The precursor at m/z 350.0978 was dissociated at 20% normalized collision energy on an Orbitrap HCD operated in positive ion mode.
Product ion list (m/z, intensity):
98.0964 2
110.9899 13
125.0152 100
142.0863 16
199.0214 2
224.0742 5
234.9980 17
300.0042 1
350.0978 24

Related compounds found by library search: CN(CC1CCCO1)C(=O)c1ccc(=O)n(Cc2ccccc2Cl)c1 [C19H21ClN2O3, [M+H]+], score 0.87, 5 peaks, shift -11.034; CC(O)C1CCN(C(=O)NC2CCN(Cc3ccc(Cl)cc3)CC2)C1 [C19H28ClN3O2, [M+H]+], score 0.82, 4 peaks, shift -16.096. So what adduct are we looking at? [M+H]+. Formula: C18H20ClNO2S. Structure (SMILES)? c1cc(COCC2CCN(C(=O)c3ccsc3)CC2)ccc1Cl.
